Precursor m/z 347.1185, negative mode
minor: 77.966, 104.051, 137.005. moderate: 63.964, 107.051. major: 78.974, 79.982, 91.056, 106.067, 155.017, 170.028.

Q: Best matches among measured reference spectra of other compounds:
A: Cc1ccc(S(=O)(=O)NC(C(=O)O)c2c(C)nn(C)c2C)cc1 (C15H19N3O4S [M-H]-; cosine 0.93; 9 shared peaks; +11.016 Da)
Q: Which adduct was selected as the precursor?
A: [M-H]-
Q: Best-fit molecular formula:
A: C16H20N4O3S
Q: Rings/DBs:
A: 9
Q: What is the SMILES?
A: Cc1ccccc1S(=O)(=O)NC1CCC(=O)NC1c1ccnn1C
Q: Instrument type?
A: Bruker timsTOF Pro 2
Q: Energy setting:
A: 60 eV
Q: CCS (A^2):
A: 176.3
